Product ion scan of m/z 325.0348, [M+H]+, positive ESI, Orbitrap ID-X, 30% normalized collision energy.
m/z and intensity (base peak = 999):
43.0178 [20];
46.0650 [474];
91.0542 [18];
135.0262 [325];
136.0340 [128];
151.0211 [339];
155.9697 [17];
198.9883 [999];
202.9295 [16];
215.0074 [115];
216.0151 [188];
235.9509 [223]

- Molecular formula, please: C10H16N2O4S3
- Any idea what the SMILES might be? CCNC1CC(C)S(=O)(=O)c2sc(S(N)(=O)=O)cc21
- Common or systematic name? dorzolamide
